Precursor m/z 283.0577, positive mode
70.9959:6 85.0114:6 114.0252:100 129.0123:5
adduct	[M+H]+
neutral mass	282.0497
formula	C12H14N2O2S2
fragments	114.0252 C4H6N2S+
smiles	Cc1ccc(S(=O)(=O)Cc2snnc2C)cc1C
instrument	Bruker timsTOF Pro 2
collision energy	40 eV
ccs	166.5
